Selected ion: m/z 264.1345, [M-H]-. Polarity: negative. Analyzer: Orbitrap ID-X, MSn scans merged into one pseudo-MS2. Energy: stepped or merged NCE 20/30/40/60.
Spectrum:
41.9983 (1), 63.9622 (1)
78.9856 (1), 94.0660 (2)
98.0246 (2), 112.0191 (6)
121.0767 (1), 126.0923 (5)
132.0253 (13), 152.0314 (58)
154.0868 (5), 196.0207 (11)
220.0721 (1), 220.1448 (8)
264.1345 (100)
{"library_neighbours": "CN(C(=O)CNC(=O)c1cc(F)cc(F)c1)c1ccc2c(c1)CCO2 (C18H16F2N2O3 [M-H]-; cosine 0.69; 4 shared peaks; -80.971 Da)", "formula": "C13H19N3O3", "fragments": "220.1448 C12H18N3O-; 154.0868 C8H12NO2-; 126.0923 C7H12NO-", "groups": "carboxylic acid, lactam, pyrazole", "smiles": "Cn1cc(C2C(C(=O)O)CC(=O)N2C(C)(C)C)cn1"}
